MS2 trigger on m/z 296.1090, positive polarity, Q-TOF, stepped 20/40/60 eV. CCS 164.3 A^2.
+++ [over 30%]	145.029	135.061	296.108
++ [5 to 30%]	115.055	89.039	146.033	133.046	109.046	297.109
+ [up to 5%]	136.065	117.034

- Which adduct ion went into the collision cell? [M+H-H2O]+
- Based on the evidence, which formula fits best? C18H16FNO3
- Peak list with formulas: 145.029 C9H5O2+; 135.061 C9H8F+; 133.046 C9H6F+; 117.034 C8H5O+; 109.046 C7H6F+
- Loss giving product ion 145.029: C9H10FN
- Resolved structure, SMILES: OCC(CNC(=O)c1coc2ccccc12)c1ccc(F)cc1
